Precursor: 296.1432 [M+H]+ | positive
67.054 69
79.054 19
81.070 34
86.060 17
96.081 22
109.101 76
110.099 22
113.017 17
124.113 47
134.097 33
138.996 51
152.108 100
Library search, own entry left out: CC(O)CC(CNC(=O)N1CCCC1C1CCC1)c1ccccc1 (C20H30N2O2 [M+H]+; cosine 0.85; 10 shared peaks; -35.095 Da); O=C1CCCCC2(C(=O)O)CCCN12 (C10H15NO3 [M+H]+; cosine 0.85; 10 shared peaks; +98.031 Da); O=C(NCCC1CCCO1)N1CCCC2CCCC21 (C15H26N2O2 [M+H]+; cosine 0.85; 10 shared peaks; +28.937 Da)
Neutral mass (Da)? 295.1354
Which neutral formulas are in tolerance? C14H18F5N (-0.1 ppm), C14H21N3O2S (+1.6 ppm), C9H22ClN7S (+4.5 ppm); 24 CHNOPSFCl formulas within 10 ppm
Formula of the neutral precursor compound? C14H21N3O2S
What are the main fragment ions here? 152.108 C9H14NO+; 138.996 C5H3N2OS+; 124.113 C8H14N+; 109.101 C8H13+; 67.054 C5H7+
Q: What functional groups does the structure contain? methoxy, urea, pyrrolidine, thiazole
Best-matching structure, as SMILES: COCc1csc(NC(=O)N2CCCC2C2CCC2)n1
MS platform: Bruker timsTOF Pro 2
CE: 40 eV
Collision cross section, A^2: 170.1
